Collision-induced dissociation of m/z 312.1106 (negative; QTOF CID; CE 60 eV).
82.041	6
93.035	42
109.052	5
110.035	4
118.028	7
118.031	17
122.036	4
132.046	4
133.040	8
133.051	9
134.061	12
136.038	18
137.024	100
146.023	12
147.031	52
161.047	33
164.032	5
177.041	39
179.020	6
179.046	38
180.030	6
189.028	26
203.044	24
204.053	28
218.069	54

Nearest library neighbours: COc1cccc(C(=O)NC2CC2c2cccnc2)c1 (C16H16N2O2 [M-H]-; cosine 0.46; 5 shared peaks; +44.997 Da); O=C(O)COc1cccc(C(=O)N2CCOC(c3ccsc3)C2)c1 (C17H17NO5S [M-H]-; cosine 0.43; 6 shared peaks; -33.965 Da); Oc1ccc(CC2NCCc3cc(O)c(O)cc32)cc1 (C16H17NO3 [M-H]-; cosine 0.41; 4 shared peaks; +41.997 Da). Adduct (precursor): [M-H]-. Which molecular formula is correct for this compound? C15H15N5O3. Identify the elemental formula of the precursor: C15H14N5O3-. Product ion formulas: 177.041 C7H5N4O2-; 161.047 C7H5N4O-; 134.061 C8H8NO-; 133.051 C6H5N4-; 93.035 C6H5O-. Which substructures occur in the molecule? phenol, aniline nitrogen, benzene ring, imidazole, pyrimidine. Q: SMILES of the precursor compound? Cn1c(=O)c2c(nc3n2CCN3c2ccccc2O)n(C)c1=O.
